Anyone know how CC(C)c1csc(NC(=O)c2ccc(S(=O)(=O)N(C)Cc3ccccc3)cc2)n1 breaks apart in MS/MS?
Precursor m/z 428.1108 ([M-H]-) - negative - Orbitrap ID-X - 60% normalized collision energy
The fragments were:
# BIG PEAKS (over 30%)
140.0411 [C6H8N2S-], 244.0672 [C13H12N2OS-]
# MID-SIZE PEAKS (5 to 30%)
144.0327, 145.0405, 176.0046, 216.0724, 229.0438 [C12H9N2OS-], 328.0758
# SMALL PEAKS (up to 5%)
108.0215, 119.0248, 135.0085, 138.9857 [C6H3O2S-], 139.9936 [C6H4O2S-], 169.0439 [C7H9N2OS-], 184.0435 [C8H10NO2S-], 243.0594 [C13H11N2OS-]
